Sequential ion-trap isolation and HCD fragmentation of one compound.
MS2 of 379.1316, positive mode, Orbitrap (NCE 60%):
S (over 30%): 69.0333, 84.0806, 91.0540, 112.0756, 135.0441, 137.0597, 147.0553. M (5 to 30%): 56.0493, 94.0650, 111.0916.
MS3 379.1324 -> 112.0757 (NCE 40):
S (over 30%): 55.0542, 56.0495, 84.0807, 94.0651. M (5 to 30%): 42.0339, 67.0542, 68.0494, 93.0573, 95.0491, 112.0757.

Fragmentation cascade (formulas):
C18H23N2O5S+ -(C12H13NO4S)-> C6H10NO+
- PRECURSOR_TYPE: [M+H]+
- What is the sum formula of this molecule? C18H22N2O5S
- What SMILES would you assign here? C1CN(C(=O)C2CC2)CCC1C(=O)NS(=O)(=O)c1ccc2c(c1)CCO2
